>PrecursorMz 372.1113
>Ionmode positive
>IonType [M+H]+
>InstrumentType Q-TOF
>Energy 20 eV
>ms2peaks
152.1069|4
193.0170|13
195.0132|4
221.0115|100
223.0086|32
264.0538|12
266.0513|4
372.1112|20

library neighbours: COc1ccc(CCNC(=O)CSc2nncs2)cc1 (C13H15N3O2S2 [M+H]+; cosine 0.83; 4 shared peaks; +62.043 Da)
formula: C19H18ClN3O3
fragments: 264.0538 C12H11ClN3O2+; 221.0115 C10H6ClN2O2+; 193.0170 C9H6ClN2O+
groups: amide; benzene ring; pyrimidine; aryl chloride
smiles: c1c(C)cccc1OCCNC(=O)Cn1cnc2ccc(Cl)cc2c1=O
